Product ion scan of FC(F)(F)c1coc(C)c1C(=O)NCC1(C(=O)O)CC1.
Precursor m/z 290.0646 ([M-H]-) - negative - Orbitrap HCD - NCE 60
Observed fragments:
strong, above 30% of base peak: 41.9981
medium, 5-30%: 101.0203	81.0141	104.0137	76.0187	103.0059
weak, below 5%: 151.0069	105.0215	65.9980	130.0656	131.0007	132.0085	94.0293	86.9883	109.0090	158.0606
